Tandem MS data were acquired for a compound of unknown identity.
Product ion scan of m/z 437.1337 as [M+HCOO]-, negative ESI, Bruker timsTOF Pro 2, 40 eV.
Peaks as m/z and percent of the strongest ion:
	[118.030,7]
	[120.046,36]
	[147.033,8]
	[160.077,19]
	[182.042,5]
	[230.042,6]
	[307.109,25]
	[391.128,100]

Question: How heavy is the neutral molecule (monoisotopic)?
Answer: 392.1348
Question: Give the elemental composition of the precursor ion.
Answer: C21H20F3N2O5-
Question: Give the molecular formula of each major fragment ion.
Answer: 391.128 C20H18F3N2O3-, 307.109 C18H15N2O3-, 120.046 C7H6NO-
Question: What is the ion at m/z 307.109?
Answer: C18H15N2O3-
Question: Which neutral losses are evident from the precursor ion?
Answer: CH2O2 (formic acid from the adduct) to 391.128
Question: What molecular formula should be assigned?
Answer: C20H19F3N2O3
Question: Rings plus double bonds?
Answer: 11
Question: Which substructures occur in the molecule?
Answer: amide; lactam; benzene ring; trifluoromethyl
Question: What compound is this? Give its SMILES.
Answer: O=C(NCc1ccc(OCC(F)(F)F)cc1)c1cccc(N2CCCC2=O)c1
